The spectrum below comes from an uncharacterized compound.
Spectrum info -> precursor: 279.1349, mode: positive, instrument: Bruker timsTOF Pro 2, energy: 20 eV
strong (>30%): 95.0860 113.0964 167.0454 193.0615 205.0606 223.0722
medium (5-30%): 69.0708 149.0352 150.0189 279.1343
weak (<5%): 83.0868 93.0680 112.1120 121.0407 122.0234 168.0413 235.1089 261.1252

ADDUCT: [M+H]+
FORMULA: C14H18N2O4
SMILES: CC1(C)CC(NC(=O)c2cccc(C(=O)O)n2)CCO1
